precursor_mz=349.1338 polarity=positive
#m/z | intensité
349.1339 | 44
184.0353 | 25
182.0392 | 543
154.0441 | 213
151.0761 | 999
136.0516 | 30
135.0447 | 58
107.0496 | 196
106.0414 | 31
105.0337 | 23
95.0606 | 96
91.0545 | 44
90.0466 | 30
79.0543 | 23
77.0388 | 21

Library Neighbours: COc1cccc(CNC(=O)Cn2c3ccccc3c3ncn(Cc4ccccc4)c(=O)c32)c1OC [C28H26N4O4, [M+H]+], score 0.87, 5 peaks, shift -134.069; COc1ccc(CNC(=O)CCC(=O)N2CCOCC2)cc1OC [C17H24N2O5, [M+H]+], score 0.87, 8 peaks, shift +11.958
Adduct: [M+H]+
Neutral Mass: 348.1256
Formula: C16H20N4O3S
Smiles: COc1ccc(CNC(=O)CSc2nc(C)cc(N)n2)cc1OC
Name: 2-[(4-amino-6-methylpyrimidin-2-yl)sulfanyl]-N-[(3,4-dimethoxyphenyl)methyl]acetamide
Instrument: Bruker timsTOF Pro 2
Collision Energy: 20/40/60 eV combined
Ccs: 184.7
